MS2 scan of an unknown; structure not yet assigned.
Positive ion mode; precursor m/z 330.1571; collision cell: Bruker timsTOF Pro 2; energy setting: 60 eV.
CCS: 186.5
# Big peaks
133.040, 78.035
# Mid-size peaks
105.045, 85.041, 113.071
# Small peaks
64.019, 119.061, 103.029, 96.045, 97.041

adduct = [M+H]+
formula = C16H19N5O3
groups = amide; alcohol; nitrile; pyrrolidine; pyrazole
smiles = CCn1cc(OC2CN(C(=O)c3ccc(C#N)n3C)CC2O)cn1
